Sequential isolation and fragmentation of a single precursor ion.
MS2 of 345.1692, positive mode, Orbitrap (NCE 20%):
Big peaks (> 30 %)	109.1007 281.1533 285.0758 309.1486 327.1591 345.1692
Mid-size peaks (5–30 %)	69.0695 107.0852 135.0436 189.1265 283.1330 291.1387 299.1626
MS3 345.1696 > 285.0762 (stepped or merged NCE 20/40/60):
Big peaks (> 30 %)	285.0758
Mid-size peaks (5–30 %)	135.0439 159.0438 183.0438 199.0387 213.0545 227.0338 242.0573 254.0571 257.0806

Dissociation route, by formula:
C20H25O5+ -(C4H12)-> C16H13O5+
adduct: [M+H-H2O]+
formula: C20H26O6
smiles: C1CC2C(=C)C(=O)C3(C(=O)OC4CCC(C)(C)C5C(O)OCC45C13)C2O
name: Enmein, 13-deoxy-19-hydroxy-, (19R)-
